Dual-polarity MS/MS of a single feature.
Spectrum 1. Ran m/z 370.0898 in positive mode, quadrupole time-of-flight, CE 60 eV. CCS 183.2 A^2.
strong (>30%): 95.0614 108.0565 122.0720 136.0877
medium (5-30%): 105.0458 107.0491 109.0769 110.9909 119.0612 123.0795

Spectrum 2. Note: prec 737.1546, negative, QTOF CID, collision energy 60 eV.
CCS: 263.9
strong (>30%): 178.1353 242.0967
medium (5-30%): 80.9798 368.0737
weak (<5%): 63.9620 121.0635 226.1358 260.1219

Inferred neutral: 369.0825 from 370.0898 as [M+H]+, 369.0809 from 737.1546 as [2M-H]-
Q: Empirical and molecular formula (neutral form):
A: C15H19N3O4S2
Q: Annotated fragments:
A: from the [2M-H]- precursor, 242.0967 C10H16N3O2S-; 178.1353 C10H16N3-; 80.9798 C4HS-
Q: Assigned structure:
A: CC(C)Cn1ncc(NS(=O)(=O)c2cc(C(=O)O)cs2)c1C1CC1
Q: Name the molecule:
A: 5-{[5-cyclopropyl-1-(2-methylpropyl)-1H-pyrazol-4-yl]sulfamoyl}thiophene-3-carboxylic acid
